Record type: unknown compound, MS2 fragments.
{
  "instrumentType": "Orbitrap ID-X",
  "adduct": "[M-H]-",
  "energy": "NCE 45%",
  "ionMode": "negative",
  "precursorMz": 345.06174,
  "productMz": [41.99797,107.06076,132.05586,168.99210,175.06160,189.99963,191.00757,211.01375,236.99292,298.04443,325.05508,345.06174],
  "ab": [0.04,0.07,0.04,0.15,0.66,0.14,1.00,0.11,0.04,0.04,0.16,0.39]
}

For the [M-H]- case the neutral comes to 345.06174 + 1.0073 = 346.0690 Da.
63 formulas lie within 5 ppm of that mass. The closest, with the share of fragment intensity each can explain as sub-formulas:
C13H10F4N4O3 +0.3 ppm, 86%
C12H11N8O3P -0.5 ppm, 90%
C11H7FN10O3 +1.0 ppm, 84%
C16H12F2N4OS -2.8 ppm, 100%
A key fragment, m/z 325.05508, matches C16H10FN4OS- derived from C16H12F2N4OS and has no counterpart in C12H11N8O3P.
With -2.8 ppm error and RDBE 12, C16H12F2N4OS fits the fragments better than the alternatives.
The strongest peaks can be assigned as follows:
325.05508 C16H10FN4OS-, loss of hydrogen fluoride (FH)
298.04443 C15H9FN3OS-, loss of CH2FN
211.01375 C9H5F2N2S-, loss of C7H6N2O
191.00757 C9H4FN2S-, loss of C7H7FN2O
189.99963 C9H3FN2S-, loss of C7H8FN2O
132.05586 C7H6N3-, loss of C9H5F2NOS
107.06076 C6H7N2-, loss of C10H4F2N2OS
41.99797 CNO-, loss of C15H11F2N3S; cyanate
Fragment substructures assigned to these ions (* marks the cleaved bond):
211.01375 *Nc1nc(-c2ccc(F)cc2F)cs1
107.06076 *c1ncnc(C)c1C
Candidate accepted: Cc1ncnc(C(=O)Nc2nc(-c3ccc(F)cc3F)cs2)c1C, C16H12F2N4OS.
